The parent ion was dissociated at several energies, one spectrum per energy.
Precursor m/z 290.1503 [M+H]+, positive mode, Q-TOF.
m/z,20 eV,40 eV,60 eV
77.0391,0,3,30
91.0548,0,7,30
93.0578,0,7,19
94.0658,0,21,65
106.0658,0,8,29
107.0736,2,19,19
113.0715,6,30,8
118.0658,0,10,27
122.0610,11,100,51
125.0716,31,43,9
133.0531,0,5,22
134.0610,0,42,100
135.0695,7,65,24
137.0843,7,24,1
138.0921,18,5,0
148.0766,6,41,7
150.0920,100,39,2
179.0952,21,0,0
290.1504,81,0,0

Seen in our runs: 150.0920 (C9H12NO+) tops the low-energy scan, 134.0610 (C8H8NO+) tops the high-energy scan.
- State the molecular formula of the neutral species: C15H19N3O3
- Inferred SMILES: CCn1cc(OCC(=O)Nc2cc(C)ccc2OC)cn1
